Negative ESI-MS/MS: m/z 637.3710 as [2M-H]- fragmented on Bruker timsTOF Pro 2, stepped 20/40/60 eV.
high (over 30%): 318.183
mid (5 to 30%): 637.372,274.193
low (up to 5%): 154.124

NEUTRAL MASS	319.1896
PRECURSOR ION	C34H49N6O6-
FRAGMENTS	318.183 C17H24N3O3-; 274.193 C16H24N3O-; 154.124 C9H16NO-
FORMULA	C17H25N3O3
RDBE	7
GROUPS	carboxylic acid, amide, pyrazole
SMILES	CC(C)(C(=O)NC1CCCn2nc(C(=O)O)cc21)C1CCCC1
